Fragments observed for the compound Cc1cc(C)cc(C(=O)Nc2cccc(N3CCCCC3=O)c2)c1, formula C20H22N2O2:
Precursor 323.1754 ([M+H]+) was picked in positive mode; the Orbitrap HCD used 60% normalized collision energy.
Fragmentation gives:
high (30-100%) at m/z 105.0696 [C8H9+]; 133.0646 [C9H9O+].
mid (5-30%) at m/z 79.0540 [C6H7+]; 118.0649 [C8H8N+]; 123.0802; 132.0442 [C8H6NO+]; 133.0757 [C8H9N2+]; 174.0913 [C11H12NO+]; 305.1648 [C20H21N2O+].
low (0-5%) at m/z 103.0541 [C8H7+]; 146.0598 [C9H8NO+]; 146.0963 [C10H12N+]; 173.0709 [C10H9N2O+]; 217.0973 [C12H13N2O2+].
